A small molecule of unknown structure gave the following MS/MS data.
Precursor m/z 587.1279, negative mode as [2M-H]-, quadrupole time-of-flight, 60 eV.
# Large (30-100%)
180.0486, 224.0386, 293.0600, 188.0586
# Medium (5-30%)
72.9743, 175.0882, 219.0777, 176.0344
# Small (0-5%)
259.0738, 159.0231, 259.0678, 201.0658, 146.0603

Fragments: 293.0600 C13H13N2O4S-; 219.0777 C11H11N2O3-; 175.0882 C10H11N2O-; 72.9743 C2HOS-
Formula: C13H14N2O4S
Rdbe: 8
Smiles: O=C(CN1CSCC1=O)NCc1cccc(C(=O)O)c1
